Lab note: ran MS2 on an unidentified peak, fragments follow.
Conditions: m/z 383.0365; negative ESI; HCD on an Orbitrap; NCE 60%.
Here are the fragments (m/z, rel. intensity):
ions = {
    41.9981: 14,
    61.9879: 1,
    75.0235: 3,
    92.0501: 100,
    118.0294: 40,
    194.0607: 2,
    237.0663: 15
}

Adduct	[M-H]-
Formula	C20H14Cl2N2O2
Groups	amide; benzene ring; aryl chloride
Smiles	O=C(Nc1ccccc1)c1ccc(NC(=O)c2ccc(Cl)cc2Cl)cc1
